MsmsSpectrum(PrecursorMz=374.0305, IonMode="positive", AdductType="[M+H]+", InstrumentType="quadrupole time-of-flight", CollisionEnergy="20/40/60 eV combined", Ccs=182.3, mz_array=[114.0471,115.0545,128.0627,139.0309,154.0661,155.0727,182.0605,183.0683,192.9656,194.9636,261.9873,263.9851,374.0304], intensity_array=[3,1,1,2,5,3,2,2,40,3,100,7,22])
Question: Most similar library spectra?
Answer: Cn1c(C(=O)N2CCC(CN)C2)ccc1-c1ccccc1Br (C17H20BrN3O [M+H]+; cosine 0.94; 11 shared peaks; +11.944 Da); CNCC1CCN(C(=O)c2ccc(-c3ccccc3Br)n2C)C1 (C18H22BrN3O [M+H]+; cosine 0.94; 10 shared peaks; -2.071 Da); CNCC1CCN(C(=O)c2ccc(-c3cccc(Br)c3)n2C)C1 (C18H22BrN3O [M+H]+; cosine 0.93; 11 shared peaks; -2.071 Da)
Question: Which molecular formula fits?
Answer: C17H13BrFN3O
Question: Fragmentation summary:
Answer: 261.9873 C12H9BrNO+, 155.0727 C11H9N+
Question: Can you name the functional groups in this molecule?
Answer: amide, benzene ring, pyridine, aryl fluoride, aryl bromide
Question: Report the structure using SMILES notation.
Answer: Cn1c(C(=O)Nc2ccncc2F)ccc1-c1ccccc1Br
